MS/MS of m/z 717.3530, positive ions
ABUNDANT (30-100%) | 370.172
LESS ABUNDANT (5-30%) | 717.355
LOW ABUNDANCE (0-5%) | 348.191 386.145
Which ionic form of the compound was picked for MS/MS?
[2M+Na]+
Which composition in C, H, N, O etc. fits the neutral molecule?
C16H24F3N3O2
Which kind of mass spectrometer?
Bruker timsTOF Pro 2
CE:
20 eV
CCS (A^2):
246.8
